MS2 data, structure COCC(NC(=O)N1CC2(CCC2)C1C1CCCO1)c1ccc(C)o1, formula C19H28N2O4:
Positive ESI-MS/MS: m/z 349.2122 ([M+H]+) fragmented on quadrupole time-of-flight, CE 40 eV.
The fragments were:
| m/z | rel. int. |
|---|---|
| 211.1442 | 5 |
| 194.1180 | 11 |
| 168.1391 | 36 |
| 151.1122 | 41 |
| 150.1285 | 17 |
| 139.0761 | 47 |
| 133.1011 | 5 |
| 122.0977 | 5 |
| 111.0808 | 9 |
| 109.0654 | 100 |
| 105.0703 | 10 |
| 97.0653 | 30 |
| 93.0706 | 5 |
| 91.0550 | 9 |
| 81.0707 | 33 |
| 79.0550 | 28 |
| 77.0396 | 8 |
| 71.0501 | 13 |
| 67.0553 | 5 |
Ion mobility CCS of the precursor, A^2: 182.6
